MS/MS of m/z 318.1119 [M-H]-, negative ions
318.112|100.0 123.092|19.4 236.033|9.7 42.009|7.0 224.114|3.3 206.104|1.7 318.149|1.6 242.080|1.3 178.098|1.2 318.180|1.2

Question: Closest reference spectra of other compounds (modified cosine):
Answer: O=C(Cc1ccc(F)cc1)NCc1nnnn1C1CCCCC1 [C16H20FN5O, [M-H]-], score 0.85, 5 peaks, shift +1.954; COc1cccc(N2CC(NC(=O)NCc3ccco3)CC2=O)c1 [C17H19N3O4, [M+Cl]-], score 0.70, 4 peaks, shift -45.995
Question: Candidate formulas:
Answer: C13H22FN3OS2 (+1.1 ppm), C15H18ClN5O (-2.5 ppm), C8H14F5N7O (+3.7 ppm), C10H15F2N7O3 (-4.0 ppm), C12H18F5NO3 (-4.7 ppm); 29 CHNOPSFCl formulas within 5 ppm
Question: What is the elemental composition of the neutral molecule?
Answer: C15H18ClN5O
Question: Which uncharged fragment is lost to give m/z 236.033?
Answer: C6H10
Question: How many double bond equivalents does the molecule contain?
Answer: 9
Question: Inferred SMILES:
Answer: O=C(NCc1nnnn1C1CCCCC1)c1ccccc1Cl
Question: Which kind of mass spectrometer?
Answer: Orbitrap ID-X
Question: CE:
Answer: NCE 20
